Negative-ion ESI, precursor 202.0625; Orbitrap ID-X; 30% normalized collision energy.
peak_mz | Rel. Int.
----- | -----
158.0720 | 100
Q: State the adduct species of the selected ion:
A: [M-H]-
Q: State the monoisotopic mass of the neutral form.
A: 203.0695
Q: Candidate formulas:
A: C10H9N3O2 (+1.5 ppm), C5H12F3N3S (-3.1 ppm), C7H10FN3O3 (-4.2 ppm), C7H13ClF3N (+4.5 ppm)
Q: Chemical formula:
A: C10H9N3O2
Q: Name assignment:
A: 4-(methylamino)quinazoline-7-carboxylic acid
Q: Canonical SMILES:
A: CNc1ncnc2cc(C(=O)O)ccc12
